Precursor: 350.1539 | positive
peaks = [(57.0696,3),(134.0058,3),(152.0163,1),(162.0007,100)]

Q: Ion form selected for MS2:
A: [M+H]+
Q: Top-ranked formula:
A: C17H23N3O3S
Q: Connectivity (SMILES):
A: CC(C)(C)C(=O)NC(=S)Nc1ccc(C(=O)N2CCOCC2)cc1
Q: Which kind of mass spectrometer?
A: Orbitrap ID-X
Q: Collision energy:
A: NCE 60
